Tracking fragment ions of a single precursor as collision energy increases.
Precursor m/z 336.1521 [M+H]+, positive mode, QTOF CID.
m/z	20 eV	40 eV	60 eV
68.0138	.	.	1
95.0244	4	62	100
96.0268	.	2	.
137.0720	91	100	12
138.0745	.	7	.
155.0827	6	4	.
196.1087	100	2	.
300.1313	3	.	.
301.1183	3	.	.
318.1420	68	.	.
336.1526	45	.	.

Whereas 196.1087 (C9H14N3O2+) is the most intense fragment under gentle conditions, 95.0244 (C4H3N2O+) prevails under harsh ones.
{"fragments": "318.1420 C17H18F2N3O+, 196.1087 C9H14N3O2+, 95.0244 C4H3N2O+", "formula": "C17H19F2N3O2", "smiles": "CC(C)n1cnc(C(=O)N2CC(O)CC2c2ccc(F)c(F)c2)c1"}
